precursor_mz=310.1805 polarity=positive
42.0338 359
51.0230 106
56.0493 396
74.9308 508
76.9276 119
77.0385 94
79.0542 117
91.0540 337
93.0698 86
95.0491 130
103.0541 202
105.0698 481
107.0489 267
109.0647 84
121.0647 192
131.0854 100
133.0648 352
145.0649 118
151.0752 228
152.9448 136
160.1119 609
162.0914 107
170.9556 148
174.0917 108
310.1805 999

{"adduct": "[M+H-H2O]+", "candidate_formulas": "C20H25NO3 (+1.1 ppm), C13H31ClN3O2P (-1.4 ppm), C10H23F2N7O3 (+2.3 ppm), C17H26FNO4 (-2.4 ppm); 14 CHNOPSFCl formulas within 5 ppm", "formula": "C20H25NO3", "fragments": "160.1119 C11H14N+; 105.0698 C8H9+; 56.0493 C3H6N+", "class": "Organoheterocyclic compounds > Piperidines > Phenylpiperidines", "name": "Traxoprodil", "smiles": "CC(C(O)c1ccc(O)cc1)N1CCC(O)(c2ccccc2)CC1", "instrument": "Orbitrap ID-X, MSn scans merged into one pseudo-MS2", "collision_energy": "stepped or merged NCE 20/40/45/60"}
